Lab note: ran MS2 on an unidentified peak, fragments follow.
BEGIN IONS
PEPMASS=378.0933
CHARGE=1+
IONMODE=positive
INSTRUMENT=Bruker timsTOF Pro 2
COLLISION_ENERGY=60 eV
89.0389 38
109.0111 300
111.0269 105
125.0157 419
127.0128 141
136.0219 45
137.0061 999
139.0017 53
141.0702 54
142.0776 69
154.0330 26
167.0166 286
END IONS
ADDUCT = [M+H]+
FORMULA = C19H20ClNO3S
SMILES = O=C(NC1(Cc2ccc(Cl)cc2)CCOC1)c1cc2c(s1)CCOC2
